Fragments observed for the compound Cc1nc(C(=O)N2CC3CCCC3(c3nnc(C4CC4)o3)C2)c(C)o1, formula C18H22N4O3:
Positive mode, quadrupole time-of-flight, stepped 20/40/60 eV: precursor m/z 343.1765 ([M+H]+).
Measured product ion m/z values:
# above 30% of base peak
124.0397, 343.1767
# 5-30%
82.0287, 246.1240
# below 5%
96.0448, 105.0697, 218.1287, 220.1443
Collision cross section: 182.5
